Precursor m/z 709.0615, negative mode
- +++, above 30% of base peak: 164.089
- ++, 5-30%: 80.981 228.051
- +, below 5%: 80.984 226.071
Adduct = [2M-H]-
Formula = C15H14FNO4S2
Precursor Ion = C30H27F2N2O8S4-
Smiles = Cc1cc(F)c2c(c1)CCCN2S(=O)(=O)c1cc(C(=O)O)cs1
Instrument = Bruker timsTOF Pro 2
Collision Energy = 60 eV
Ccs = 243.7
